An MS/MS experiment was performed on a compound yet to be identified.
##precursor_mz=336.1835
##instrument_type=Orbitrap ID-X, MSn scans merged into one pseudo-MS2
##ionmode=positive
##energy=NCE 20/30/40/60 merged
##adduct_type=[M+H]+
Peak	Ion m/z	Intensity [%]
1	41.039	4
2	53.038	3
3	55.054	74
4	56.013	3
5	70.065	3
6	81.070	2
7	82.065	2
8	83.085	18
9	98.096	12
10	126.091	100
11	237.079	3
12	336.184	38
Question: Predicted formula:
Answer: C18H26ClN3O
Question: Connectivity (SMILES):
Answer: Cc1ccc(N2CCN(C(=O)N3CCCCCC3)CC2)cc1Cl
